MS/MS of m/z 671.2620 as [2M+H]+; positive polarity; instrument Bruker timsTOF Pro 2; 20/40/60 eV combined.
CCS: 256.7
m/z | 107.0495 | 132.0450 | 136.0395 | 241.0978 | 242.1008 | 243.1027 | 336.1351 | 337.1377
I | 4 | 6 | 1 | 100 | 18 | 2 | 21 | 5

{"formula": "C19H17N3O3", "groups": "amide; benzene ring; pyridine", "smiles": "O=C(Nc1ccc(Cn2ccccc2=O)cc1)c1cc(C2CC2)on1"}
